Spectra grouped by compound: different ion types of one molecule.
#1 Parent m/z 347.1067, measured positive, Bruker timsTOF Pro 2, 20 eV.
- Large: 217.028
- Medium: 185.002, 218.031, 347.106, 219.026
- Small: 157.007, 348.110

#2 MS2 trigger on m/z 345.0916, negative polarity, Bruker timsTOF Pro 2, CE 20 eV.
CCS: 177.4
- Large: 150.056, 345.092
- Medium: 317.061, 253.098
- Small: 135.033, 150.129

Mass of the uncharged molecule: 346.0994 from 347.1067 as [M+H]+; 346.0989 from 345.0916 as [M-H]-.
1. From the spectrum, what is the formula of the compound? C17H18N2O4S
2. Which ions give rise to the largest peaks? from the [M+H]+ precursor, 185.002 C6H5N2O3S+
3. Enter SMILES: COC(=O)c1ccc(S(=O)(=O)NC2(c3ccccc3)CCC2)cn1
